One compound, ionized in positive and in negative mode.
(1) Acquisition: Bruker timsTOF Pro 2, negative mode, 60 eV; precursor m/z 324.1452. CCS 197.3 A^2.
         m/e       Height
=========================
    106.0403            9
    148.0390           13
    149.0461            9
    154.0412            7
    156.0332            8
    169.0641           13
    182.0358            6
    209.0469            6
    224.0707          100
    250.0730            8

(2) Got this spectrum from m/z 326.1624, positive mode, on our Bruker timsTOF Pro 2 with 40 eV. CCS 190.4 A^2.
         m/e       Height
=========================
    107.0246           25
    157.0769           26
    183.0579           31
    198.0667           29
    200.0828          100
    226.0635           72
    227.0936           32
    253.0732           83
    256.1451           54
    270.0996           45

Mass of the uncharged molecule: 325.1525 from 324.1452 as [M-H]-; 325.1551 from 326.1624 as [M+H]+.
Which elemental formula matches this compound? C17H19N5O2. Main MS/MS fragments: from the [M-H]- precursor, 250.0730 C13H8N5O-, 209.0469 C11H5N4O-, 149.0461 C6H5N4O-, 106.0403 C5H4N3-. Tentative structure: CCC(C)NC(=O)c1ccc(Nc2ncnc3onc(C)c23)cc1.
